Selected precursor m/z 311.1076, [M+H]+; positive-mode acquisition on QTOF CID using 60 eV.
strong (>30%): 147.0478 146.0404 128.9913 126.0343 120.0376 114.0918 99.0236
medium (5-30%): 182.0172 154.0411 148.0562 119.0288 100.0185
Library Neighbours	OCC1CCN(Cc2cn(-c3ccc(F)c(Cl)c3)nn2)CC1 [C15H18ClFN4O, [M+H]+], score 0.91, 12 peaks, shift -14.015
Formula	C14H16ClFN4O
Precursor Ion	C14H17ClFN4O+
Groups	alcohol, tertiary amine, benzene ring, pyrrolidine, aryl fluoride, aryl chloride
Smiles	Fc1ccc(-n2cc(CN3CCCC3CO)nn2)cc1Cl
Name	[(2R)-1-{[1-(3-chloro-4-fluorophenyl)-1H-1,2,3-triazol-4-yl]methyl}pyrrolidin-2-yl]methanol
